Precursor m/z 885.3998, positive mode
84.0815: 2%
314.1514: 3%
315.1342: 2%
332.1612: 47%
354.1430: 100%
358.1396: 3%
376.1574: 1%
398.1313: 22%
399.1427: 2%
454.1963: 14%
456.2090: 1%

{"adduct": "[2M+Na]+", "neutral_mass": "431.2056", "formula": "C22H29N3O6", "fragments": "358.1396 C18H20N3O5+, 354.1430 C17H21N3NaO4+, 332.1612 C17H22N3O4+", "smiles": "O(C)c1ccc(OC)cc1-c1cc(C(=O)NC2CCCN(C(=O)OC(C)(C)C)C2)no1", "instrument": "Bruker timsTOF Pro 2", "collision_energy": "60 eV", "ccs": "286.7"}
